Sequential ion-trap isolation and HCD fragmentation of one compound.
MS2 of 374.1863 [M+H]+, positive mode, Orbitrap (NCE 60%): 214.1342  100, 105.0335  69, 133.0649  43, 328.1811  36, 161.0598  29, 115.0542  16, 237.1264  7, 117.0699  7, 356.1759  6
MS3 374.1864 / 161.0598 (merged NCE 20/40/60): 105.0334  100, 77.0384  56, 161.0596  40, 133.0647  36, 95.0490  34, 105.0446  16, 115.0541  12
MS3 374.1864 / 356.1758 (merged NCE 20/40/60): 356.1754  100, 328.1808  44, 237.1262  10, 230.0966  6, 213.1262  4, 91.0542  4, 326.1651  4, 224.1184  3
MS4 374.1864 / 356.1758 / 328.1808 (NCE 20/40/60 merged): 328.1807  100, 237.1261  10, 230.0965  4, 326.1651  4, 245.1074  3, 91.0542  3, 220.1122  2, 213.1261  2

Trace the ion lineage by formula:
C23H24N3O2+, minus C13H15N3 gives C10H9O2+
C23H24N3O2+, minus H2O gives C23H22N3O+, minus CO gives C22H22N3+
Formula	C23H23N3O2
Smiles	O=C(CCC(=O)c1ccccc1)Nc1ccccc1-c1cn2c(n1)CCCC2
